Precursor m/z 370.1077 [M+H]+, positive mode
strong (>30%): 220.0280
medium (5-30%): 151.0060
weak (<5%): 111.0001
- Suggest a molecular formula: C18H16ClN5O2
- Calculated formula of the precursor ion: C18H17ClN5O2+
- Translate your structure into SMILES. Cc1cnc2c(c1)N(C(=O)c1nn(-c3cccc(Cl)c3)nc1C)CCO2
- Instrument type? Bruker timsTOF Pro 2
- Energy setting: 40 eV
